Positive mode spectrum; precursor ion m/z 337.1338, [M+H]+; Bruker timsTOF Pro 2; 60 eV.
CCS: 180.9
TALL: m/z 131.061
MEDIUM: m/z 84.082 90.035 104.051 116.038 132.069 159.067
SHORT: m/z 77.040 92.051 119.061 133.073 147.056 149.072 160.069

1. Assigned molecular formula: C15H20N4O3S
2. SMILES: CNC(=O)C1CCCCN1S(=O)(=O)c1ccc2c(c1)ncn2C
